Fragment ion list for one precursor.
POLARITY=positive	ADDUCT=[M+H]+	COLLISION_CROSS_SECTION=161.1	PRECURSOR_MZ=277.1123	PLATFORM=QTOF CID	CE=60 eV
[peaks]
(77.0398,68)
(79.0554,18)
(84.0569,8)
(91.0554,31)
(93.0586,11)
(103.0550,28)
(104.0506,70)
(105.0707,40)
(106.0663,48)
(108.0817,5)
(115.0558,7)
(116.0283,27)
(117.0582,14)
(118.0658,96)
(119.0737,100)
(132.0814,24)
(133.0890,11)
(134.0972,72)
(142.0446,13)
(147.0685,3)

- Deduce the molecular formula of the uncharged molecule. C13H16N4OS
- Can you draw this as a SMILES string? CC(Sc1nncn1C)C(=O)N(C)c1ccccc1
